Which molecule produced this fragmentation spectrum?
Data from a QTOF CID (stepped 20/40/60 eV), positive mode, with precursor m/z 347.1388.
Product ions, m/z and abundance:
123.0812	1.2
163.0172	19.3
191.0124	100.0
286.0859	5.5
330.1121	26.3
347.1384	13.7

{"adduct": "[M+H]+", "formula": "C16H18F4N2O2", "groups": "amide, benzene ring, trifluoromethyl, aryl fluoride", "smiles": "NC(=O)CC1CCCN(C(=O)c2c(F)cccc2C(F)(F)F)CC1"}
